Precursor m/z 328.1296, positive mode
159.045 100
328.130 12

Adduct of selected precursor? [M+H]+
What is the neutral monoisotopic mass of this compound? 327.1219
Give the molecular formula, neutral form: C17H17N3O4
Product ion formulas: 159.045 C10H7O2+
Resolved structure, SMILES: Cc1oc2ccccc2c1C(=O)NC1COCC1Oc1cn[nH]c1
MS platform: Bruker timsTOF Pro 2
Which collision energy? 20 eV
Collision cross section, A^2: 170.7
